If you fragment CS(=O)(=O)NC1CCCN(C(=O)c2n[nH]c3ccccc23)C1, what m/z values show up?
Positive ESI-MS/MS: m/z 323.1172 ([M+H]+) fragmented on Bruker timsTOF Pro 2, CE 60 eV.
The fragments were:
s over 30%: 145.040, 90.034, 117.046. m 5 to 30%: 89.039, 84.081.
